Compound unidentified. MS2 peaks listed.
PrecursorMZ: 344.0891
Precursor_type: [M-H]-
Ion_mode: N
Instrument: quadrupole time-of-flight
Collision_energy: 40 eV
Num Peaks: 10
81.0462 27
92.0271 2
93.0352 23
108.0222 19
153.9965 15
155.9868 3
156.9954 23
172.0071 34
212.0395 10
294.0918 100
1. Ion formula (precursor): C14H16F2N3O3S-
2. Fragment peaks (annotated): 294.0918 C13H16N3O3S-; 172.0071 C6H6NO3S-; 81.0462 C4H5N2-
3. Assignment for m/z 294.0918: C13H16N3O3S-
4. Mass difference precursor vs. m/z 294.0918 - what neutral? CF2
5. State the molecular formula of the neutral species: C14H17F2N3O3S
6. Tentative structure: Cc1nccn1CCCNS(=O)(=O)c1ccccc1OC(F)F
7. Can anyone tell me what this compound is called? 2-(difluoromethoxy)-N-[3-(2-methyl-1H-imidazol-1-yl)propyl]benzene-1-sulfonamide
